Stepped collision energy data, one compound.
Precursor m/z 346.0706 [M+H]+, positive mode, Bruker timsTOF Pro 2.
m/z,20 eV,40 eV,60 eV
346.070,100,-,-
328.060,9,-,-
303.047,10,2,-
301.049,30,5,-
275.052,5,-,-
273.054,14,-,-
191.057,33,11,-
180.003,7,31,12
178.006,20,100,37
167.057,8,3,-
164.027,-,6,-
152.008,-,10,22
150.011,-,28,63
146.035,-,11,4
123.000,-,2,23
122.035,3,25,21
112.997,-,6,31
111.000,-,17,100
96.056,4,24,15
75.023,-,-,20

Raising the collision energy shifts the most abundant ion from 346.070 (C15H13ClN5O3+) to 111.000 (C6H4Cl+).
Formula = C15H12ClN5O3
Smiles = NC(=O)Cn1ccc(NC(=O)c2cc(-c3cccc(Cl)c3)no2)n1
Name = N-[1-(carbamoylmethyl)-1H-pyrazol-3-yl]-3-(3-chlorophenyl)-1,2-oxazole-5-carboxamide
